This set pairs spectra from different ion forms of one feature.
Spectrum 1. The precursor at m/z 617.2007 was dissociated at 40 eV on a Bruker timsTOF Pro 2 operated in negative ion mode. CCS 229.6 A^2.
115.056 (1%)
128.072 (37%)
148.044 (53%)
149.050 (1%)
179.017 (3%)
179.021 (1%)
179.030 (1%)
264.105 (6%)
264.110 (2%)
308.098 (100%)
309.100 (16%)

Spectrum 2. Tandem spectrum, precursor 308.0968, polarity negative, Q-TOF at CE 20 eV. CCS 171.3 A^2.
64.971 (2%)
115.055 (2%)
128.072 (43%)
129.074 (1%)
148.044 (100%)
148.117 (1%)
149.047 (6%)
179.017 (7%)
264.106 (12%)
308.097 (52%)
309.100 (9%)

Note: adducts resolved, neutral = 309.1040 from 617.2007 as [2M-H]-; 309.1041 from 308.0968 as [M-H]-.
Suggest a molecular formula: C15H19NO4S
What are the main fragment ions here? from the [M-H]- precursor, 264.106 C14H18NO2S-; 179.017 C9H7O2S-; 148.044 C5H10NO2S-; 128.072 C6H10NO2-
What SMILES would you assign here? O=C(O)C1CCCN(S(=O)(=O)C2Cc3ccccc3C2)C1
